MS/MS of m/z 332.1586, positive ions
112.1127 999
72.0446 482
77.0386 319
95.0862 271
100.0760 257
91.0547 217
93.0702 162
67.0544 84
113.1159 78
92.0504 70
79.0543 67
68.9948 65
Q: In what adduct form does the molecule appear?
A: [M+H]+
Q: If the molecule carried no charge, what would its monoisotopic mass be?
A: 331.1508
Q: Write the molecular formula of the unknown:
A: C15H20F3N3O2
Q: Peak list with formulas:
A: 112.1127 C7H14N+, 100.0760 C5H10NO+, 95.0862 C7H11+, 93.0702 C7H9+, 91.0547 C7H7+, 72.0446 C3H6NO+, 68.9948 CF3+, 67.0544 C5H7+
Q: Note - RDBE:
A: 6
Q: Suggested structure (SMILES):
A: O=C(NC1(c2noc(C(F)(F)F)n2)CCCCCC1)C1CCC1
Q: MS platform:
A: Bruker timsTOF Pro 2
Q: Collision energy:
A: 60 eV
Q: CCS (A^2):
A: 171.7
